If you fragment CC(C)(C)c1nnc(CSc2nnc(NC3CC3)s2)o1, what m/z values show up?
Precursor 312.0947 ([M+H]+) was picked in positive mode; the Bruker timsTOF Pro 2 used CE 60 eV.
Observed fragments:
| m/z | rel. int. |
|---|---|
| 71.0242 | 38 |
| 81.0448 | 27 |
| 82.0527 | 24 |
| 86.0062 | 44 |
| 87.0014 | 100 |
| 88.0219 | 54 |
| 100.0225 | 30 |
| 114.9963 | 29 |
| 125.0719 | 42 |
| 140.0950 | 29 |
| 142.0442 | 41 |
| 143.0649 | 87 |
CCS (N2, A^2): 176.7
